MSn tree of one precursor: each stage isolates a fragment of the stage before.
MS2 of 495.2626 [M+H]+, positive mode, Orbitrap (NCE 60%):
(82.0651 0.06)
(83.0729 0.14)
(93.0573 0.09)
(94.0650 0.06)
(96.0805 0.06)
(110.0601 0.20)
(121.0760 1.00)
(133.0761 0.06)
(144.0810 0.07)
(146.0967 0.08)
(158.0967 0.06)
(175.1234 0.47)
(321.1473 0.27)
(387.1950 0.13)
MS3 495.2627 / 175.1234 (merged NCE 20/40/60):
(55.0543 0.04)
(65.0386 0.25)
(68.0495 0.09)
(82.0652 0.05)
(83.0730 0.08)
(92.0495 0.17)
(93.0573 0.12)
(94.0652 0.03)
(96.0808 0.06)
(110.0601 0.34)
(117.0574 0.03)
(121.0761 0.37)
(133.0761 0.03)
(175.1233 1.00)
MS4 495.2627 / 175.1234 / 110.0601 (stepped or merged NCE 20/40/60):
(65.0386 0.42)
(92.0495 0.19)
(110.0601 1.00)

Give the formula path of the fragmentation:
C28H31N8O+, minus C17H16N6O gives C11H15N2+
formula	C28H30N8O
smiles	c1cncc(CN2CCC(n3ncc4c(N5CCOCC5)nc(-c5ccc6[nH]ccc6c5)nc43)CC2)c1
